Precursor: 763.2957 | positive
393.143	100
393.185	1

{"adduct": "[2M+Na]+", "formula": "C20H22N2O5", "fragments": "393.143 C20H22N2NaO5+", "instrument": "Bruker timsTOF Pro 2", "collision_energy": "60 eV", "ccs": "257.7"}
